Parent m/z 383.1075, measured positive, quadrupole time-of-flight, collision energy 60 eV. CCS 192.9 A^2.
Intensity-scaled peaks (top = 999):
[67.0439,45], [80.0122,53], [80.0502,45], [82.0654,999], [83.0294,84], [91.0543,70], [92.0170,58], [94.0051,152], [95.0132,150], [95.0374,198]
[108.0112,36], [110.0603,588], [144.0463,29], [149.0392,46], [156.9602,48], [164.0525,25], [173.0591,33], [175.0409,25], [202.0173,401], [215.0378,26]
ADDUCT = [M+H]+
PRECURSOR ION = C17H20FN2O5S+
FRAGMENTS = 202.0173 C7H8NO4S+; 95.0132 C5H3O2+; 94.0051 C5H2O2+
FORMULA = C17H19FN2O5S
GROUPS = amide, sulfonamide, benzene ring, furan, aryl fluoride
SMILES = CN(C)S(=O)(=O)c1cc(C(=O)Nc2ccc(F)cc2OCC2CC2)co1
